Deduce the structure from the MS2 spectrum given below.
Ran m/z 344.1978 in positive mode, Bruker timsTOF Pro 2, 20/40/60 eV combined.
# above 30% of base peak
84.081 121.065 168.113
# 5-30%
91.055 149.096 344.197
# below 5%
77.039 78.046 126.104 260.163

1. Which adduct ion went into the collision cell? [M+H]+
2. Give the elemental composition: C19H25N3O3
3. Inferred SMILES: COc1ccc(CC(C)C(=O)N2CCCCC2c2noc(C)n2)cc1
